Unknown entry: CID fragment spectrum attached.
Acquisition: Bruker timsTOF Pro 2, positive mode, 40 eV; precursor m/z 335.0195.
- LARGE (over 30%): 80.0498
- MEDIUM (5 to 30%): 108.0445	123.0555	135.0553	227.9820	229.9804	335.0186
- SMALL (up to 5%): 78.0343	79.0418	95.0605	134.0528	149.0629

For [M+H]+ the neutral molecule weighs 335.0195 - 1.0073 = 334.0122.
Elemental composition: C15H12BrFN2O, +1.6 ppm, RDBE 10.
Annotated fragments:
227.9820 C9H8BrFN+, loss of C6H5NO
135.0553 C7H7N2O+, loss of C8H6BrF
123.0555 C6H7N2O+, loss of C9H6BrF
108.0445 C6H6NO+, loss of C9H7BrFN
80.0498 C5H6N+, loss of C10H7BrFNO
79.0418 C5H5N+, loss of C10H8BrFNO
Fragment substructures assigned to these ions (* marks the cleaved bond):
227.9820 *N1CCc2c(Br)ccc(F)c2C1
123.0555 *N(*)C(=O)c1ccncc1
108.0445 *C(=O)c1ccncc1
80.0498 *c1ccncc1
Verdict: O=C(c1ccncc1)N1CCc2c(Br)ccc(F)c2C1 (formula C15H12BrFN2O).
